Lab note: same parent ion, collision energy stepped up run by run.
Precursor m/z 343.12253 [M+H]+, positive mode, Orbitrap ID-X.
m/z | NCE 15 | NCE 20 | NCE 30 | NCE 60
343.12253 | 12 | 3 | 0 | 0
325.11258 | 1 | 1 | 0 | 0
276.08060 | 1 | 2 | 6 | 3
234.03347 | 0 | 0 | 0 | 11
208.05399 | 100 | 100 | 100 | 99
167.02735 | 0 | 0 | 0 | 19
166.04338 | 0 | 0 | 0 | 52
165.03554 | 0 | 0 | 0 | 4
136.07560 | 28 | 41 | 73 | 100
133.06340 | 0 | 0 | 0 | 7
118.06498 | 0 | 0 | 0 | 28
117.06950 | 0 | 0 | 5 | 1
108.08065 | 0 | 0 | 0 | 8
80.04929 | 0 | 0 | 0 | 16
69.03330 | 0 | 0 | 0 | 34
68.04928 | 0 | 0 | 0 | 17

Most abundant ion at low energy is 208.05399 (C9H10N3OS+); at high energy it is 136.07560 (C8H10NO+).
Question: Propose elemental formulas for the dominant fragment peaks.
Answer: 234.03347 C10H8N3O2S+; 208.05399 C9H10N3OS+; 166.04338 C7H8N3S+; 136.07560 C8H10NO+; 118.06498 C8H8N+; 80.04929 C5H6N+; 69.03330 C4H5O+; 68.04928 C4H6N+
Question: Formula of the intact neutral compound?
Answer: C17H18N4O2S
Question: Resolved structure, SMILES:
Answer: CC(=O)Nc1ccc2nc(NC(=O)CCCn3cccc3)sc2c1
Question: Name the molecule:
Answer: N-[6-(acetylamino)-1,3-benzothiazol-2-yl]-4-(1H-pyrrol-1-yl)butanamide
